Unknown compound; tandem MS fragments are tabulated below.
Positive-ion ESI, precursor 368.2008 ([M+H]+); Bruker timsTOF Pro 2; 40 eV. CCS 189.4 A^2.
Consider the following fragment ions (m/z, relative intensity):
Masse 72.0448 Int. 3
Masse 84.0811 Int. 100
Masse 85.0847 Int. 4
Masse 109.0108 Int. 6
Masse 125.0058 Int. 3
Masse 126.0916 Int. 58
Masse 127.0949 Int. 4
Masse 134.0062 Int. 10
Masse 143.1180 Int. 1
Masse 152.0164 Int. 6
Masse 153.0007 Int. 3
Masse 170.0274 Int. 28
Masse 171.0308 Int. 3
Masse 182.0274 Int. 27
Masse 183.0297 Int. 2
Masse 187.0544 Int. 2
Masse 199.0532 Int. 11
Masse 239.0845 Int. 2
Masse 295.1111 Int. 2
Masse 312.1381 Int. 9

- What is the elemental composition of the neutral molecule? C18H29N3O3S
- Putative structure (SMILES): CC(=O)N1CCC(NCc2ccccc2S(=O)(=O)NC(C)(C)C)CC1
- Common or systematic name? 2-{[(1-acetylpiperidin-4-yl)amino]methyl}-N-tert-butylbenzene-1-sulfonamide
